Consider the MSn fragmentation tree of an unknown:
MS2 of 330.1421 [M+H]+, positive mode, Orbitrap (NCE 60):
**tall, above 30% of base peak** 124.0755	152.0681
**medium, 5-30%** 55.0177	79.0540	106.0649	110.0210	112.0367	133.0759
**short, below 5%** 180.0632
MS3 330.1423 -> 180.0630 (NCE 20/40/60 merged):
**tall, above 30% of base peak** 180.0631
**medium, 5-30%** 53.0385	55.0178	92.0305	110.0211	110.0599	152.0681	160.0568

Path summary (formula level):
C15H19F3N3O2+ -(C8H10N2O)-> C7H9F3NO+
What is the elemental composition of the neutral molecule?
C15H18F3N3O2
Elucidated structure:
CCc1ccnc(C(=O)NC2CCCN(CC(F)(F)F)C2=O)c1
